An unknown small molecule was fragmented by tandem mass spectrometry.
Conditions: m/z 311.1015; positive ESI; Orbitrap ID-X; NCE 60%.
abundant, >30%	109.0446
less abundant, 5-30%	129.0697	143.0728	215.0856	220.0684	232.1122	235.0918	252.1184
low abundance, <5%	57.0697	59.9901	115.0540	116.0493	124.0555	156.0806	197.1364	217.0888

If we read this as [M+H]+, the neutral should be 311.1015 - 1.0073 = 310.0942 Da.
Formula: C18H15FN2S, +0.7 ppm, RDBE 12 (one of 29 candidates at 5 ppm).
Assign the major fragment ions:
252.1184 C17H15FN+, loss of CHNS
235.0918 C17H12F+, loss of CH4N2S
232.1122 C17H14N+, loss of CH2FNS
220.0684 C16H9F+, loss of C2H7N2S
215.0856 C17H11+, loss of CH5FN2S
143.0728 C10H9N+, loss of C8H7FNS
129.0697 C10H9+, loss of C8H7FN2S
109.0446 C7H6F+, loss of C11H10N2S; fluorobenzyl
59.9901 CH2NS+, loss of C17H14FN
Portions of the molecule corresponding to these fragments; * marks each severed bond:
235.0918 *C1=C(C(*)c2ccc(F)cc2)CCc2ccccc21
143.0728 *NC1=C(*)CCc2ccccc21
129.0697 *C1=C(*)c2ccccc2CC1
109.0446 *C(*)c1ccc(F)cc1
All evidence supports C18H15FN2S with the connectivity Fc1ccc(C2NC(=S)NC3=C2CCc2ccccc23)cc1.
